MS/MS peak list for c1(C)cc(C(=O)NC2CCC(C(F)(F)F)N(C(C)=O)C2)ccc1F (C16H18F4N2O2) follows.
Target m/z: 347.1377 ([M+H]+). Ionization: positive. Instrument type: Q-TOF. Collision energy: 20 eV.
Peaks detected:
305.1273(100) C14H17F4N2O+
137.0409(93)
347.1380(86) C16H19F4N2O2+
152.0690(8) C6H9F3N+
194.0798(3) C8H11F3NO+
109.0457(2)
170.0795(2) C6H11F3NO+
CCS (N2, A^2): 174.4
